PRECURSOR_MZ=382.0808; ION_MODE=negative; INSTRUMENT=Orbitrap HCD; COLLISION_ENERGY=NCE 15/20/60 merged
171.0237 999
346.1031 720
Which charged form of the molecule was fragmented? [M+Cl]-
Formulas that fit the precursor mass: C14H19F2N3O3S (-0.3 ppm), C10H18FN9S2 (+1.0 ppm), C9H14F5N7O2 (-4.4 ppm), C15H20F2NO4P (+4.6 ppm); 37 CHNOPSFCl formulas within 5 ppm
State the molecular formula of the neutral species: C14H19F2N3O3S
In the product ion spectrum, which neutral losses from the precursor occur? ClH (hydrogen chloride) to 346.1031
In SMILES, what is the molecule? CS(=O)(=O)c1ccnc(NC(=O)NCCC2CCC(F)(F)C2)c1
